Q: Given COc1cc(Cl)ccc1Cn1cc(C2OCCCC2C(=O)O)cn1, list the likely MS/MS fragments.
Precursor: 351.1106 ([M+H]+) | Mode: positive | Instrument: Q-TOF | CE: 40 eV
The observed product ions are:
89.0393|51
91.0548|30
98.9999|30
125.0158|863
127.0317|45
153.0218|33
155.0264|999
